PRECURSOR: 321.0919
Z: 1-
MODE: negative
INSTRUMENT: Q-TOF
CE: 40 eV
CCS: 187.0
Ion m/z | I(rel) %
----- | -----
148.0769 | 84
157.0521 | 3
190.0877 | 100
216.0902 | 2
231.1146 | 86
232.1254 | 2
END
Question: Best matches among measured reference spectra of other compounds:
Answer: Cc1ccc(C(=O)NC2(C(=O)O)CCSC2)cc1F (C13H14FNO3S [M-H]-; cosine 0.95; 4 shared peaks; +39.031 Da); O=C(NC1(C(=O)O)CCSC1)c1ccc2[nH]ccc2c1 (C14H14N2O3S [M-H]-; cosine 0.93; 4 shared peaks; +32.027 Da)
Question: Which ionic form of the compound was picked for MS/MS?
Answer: [M-H]-
Question: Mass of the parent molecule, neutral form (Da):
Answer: 322.0987
Question: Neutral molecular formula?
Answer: C15H18N2O4S
Question: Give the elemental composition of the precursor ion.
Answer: C15H17N2O4S-
Question: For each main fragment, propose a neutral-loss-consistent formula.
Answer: 231.1146 C13H15N2O2-, 190.0877 C11H12NO2-, 148.0769 C9H10NO-
Question: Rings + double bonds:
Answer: 8
Question: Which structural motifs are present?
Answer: carboxylic acid, amide, thioether, benzene ring
Question: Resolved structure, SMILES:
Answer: CC(=O)NCc1ccc(C(=O)NC2(C(=O)O)CCSC2)cc1
